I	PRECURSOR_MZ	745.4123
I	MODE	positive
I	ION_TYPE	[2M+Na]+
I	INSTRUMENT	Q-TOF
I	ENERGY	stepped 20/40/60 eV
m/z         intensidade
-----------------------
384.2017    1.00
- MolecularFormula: C18H27N5O3
